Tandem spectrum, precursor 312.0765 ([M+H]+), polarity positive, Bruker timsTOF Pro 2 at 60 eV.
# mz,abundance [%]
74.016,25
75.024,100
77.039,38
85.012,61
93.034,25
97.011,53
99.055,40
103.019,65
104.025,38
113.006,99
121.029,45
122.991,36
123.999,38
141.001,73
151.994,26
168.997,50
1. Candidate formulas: C19H9N3O2 (-0.8 ppm), C11H13N5O4S (+1.3 ppm), C11H11ClFN7O (-1.7 ppm), C14H10ClN7 (+1.9 ppm); 61 CHNOPSFCl formulas within 10 ppm
2. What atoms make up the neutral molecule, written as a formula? C11H13N5O4S
3. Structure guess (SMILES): CCOC(=O)c1ccc(S(=O)(=O)Nc2nnn(C)n2)cc1
